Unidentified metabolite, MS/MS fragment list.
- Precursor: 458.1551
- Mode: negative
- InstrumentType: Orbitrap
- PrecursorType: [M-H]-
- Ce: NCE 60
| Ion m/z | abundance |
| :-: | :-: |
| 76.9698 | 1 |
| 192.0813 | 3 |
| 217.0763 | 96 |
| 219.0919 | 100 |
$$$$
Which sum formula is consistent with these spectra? C26H25N3O3S
What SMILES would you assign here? CCC(NC(=O)c1c(NS(C)(=O)=O)c(-c2ccccc2)nc2ccccc12)c1ccccc1
Name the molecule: Pavinetant
